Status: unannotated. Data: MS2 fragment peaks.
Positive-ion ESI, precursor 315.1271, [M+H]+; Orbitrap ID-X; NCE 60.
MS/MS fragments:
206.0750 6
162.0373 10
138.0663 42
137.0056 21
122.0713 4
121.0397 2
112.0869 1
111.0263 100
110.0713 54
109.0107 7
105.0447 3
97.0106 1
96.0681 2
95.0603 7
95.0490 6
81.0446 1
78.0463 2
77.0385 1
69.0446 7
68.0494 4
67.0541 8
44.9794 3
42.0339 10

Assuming [M+H]+, what neutral mass results? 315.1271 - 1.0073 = 314.1198 Da.
Considering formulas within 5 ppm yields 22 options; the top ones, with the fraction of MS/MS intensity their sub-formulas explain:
C16H18N4OS -1.0 ppm, 100%
C8H20ClFN8S -1.9 ppm, 71%
C9H15FN10S +3.9 ppm, 76%
C13H19FN4O2S -4.6 ppm, 100%
Tied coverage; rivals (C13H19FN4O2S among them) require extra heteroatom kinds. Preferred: C16H18N4OS, -1.0 ppm, RDBE 10.
Annotated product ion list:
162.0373 C9H8NS+, loss of C7H11N3O
138.0663 C6H8N3O+, loss of C10H11NS
137.0056 C7H5OS+, loss of C9H14N4
111.0263 C6H7S+, loss of C10H12N4O
110.0713 C5H8N3+, loss of C11H11NOS
109.0107 C6H5S+, loss of C10H14N4O
42.0339 C2H4N+, loss of C14H15N3OS
Thus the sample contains EiM08-39301 (C16H18N4OS), drawn as Cc1n[nH]c(C)c1NC(=O)CC(c1ccsc1)n1cccc1.
Note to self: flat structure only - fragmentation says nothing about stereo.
